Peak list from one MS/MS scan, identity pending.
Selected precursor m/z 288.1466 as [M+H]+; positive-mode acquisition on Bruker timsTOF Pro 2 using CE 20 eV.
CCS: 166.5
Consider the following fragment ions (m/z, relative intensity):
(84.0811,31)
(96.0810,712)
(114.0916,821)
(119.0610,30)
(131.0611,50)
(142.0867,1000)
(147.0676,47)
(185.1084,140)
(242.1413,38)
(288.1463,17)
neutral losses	CH2O2 (formic acid (or H2O + CO)) to 242.1413
formula	C14H17N5O2
smiles	c1ccc(-n2nnnc2CNC2(C(=O)O)CCCC2)cc1
